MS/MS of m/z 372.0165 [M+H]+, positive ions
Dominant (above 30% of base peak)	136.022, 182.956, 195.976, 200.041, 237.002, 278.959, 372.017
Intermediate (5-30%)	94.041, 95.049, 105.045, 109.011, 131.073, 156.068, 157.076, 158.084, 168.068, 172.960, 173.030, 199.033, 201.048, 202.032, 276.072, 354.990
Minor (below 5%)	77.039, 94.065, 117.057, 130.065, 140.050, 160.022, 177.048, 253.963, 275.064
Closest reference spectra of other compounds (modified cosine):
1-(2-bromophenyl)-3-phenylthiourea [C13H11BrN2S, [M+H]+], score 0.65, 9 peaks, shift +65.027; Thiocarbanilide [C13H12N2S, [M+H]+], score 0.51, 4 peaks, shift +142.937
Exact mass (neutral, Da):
371.0092
Give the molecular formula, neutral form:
C17H14BrN3S
Ion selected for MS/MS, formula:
C17H15BrN3S+
Losses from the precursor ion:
H3N (ammonia) to 354.990
RDBE:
12
Structural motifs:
aniline nitrogen, benzene ring, pyrazole, aryl bromide
What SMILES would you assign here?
Cc1c(C(=S)Nc2ccccc2)cnn1-c1ccc(Br)cc1
Proposed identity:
1-(4-bromophenyl)-5-methyl-N-phenyl-1H-pyrazole-4-carbothioamide
Instrument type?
Orbitrap ID-X
Collision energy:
NCE 20/30/60 merged
